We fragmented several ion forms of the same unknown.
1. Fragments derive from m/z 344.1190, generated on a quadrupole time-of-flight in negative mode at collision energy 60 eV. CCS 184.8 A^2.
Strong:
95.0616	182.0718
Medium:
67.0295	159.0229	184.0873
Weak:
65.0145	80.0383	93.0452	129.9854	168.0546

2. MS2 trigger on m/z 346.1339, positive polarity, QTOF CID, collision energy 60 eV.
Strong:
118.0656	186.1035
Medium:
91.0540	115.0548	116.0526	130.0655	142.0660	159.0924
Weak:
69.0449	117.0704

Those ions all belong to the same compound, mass 345.1263 from 344.1190 as [M-H]-, 345.1266 from 346.1339 as [M+H]+.
formula: C16H19N5O2S
fragments: from the [M+H]+ precursor, 186.1035 C11H12N3+, 159.0924 C10H11N2+, 142.0660 C10H8N+, 91.0540 C7H7+, 69.0449 C3H5N2+
smiles: CCn1cc(S(=O)(=O)Nc2cc(-c3ccccc3C)nn2C)cn1
name: 1-ethyl-N-[1-methyl-3-(2-methylphenyl)-1H-pyrazol-5-yl]-1H-pyrazole-4-sulfonamide
